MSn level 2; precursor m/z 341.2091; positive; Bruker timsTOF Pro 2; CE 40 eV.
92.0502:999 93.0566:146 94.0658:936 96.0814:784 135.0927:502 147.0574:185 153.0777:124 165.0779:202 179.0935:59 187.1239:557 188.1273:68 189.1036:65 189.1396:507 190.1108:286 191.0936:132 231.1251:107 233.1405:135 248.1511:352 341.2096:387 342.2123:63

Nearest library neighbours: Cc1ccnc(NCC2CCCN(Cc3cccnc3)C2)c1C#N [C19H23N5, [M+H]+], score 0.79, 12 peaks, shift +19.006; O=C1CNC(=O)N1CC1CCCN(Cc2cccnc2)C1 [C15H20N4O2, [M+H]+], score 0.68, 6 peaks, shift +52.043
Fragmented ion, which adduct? [M+H]+
So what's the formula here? C18H24N6O
Best-matching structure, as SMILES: CNC(=O)c1ccc(NCC2CCCN(Cc3cccnc3)C2)nn1
